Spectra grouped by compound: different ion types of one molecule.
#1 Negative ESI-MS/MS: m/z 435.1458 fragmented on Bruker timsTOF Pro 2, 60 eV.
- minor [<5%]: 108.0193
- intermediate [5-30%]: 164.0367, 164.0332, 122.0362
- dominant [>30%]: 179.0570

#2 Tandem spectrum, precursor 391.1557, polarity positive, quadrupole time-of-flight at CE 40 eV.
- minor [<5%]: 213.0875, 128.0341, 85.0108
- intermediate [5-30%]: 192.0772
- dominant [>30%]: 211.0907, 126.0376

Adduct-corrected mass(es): 390.1476 from 435.1458 as [M+HCOO]-, 390.1484 from 391.1557 as [M+H]+.
Give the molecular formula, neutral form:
C17H22N6O3S
Peak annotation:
from the [M+H]+ precursor, 211.0907 C10H15N2OS+; 192.0772 C9H10N3O2+; 126.0376 C6H8NS+
Output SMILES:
Cc1nc(CCNC(=O)CCCn2cnc3c2c(=O)n(C)c(=O)n3C)cs1
